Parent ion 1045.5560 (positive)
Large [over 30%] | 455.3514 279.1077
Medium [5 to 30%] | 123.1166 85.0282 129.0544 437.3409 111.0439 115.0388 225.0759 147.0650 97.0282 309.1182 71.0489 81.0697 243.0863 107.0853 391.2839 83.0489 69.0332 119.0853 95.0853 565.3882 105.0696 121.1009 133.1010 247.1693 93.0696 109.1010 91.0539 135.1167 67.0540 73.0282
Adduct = [M+H]+
Formula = C52H84O21
Precursor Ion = C52H85O21+
Np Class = Terpenoids > Triterpenoids > Dammarane and Protostane triterpenoids
Smiles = OC1(C)CC(C=C(C)C)OC23CC4(CO2)C(CCC2C5(C)CCC(OC6OCC(O)C(OC7OC(CO)C(O)C(O)C7OC7OCC(O)C(O)C7O)C6OC6OC(C)C(O)C(O)C6O)C(C)(C)C5CCC24C)C13
Name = Jujuboside B
Reported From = Ziziphus jujuba, Ziziphus spina-christi, Hovenia dulcis
Instrument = Orbitrap ID-X, MSn scans merged into one pseudo-MS2
Collision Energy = NCE 15/20/40/60 merged
